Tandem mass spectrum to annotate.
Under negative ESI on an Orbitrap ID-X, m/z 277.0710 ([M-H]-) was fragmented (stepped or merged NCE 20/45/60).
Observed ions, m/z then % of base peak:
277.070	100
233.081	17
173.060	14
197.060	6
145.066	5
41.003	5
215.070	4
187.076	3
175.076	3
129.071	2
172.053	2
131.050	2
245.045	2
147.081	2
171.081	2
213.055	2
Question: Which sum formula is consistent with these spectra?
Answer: C14H14O6
Question: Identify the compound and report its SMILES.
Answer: CC12CC(O)C(O)C=C1c1cc(O)cc(O)c1C(=O)O2
Question: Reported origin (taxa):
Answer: Alternaria alternata
